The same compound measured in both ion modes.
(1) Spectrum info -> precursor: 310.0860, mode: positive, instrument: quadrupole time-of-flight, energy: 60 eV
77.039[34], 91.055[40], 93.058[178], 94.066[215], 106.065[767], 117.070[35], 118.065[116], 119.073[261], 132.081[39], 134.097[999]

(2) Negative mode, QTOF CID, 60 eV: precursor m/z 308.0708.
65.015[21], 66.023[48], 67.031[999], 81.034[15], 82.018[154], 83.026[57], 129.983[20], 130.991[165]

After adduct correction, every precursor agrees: 309.0787 from 310.0860 as [M+H]+; 309.0781 from 308.0708 as [M-H]-.
{"formula": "C13H15N3O4S", "fragments": "from the [M+H]+ precursor, 134.097 C9H12N+; 119.073 C8H9N+; 118.065 C8H8N+; 94.066 C6H8N+; 93.058 C6H7N+", "smiles": "CC(C)(C(=O)O)c1ccc(NS(=O)(=O)c2cnc[nH]2)cc1"}
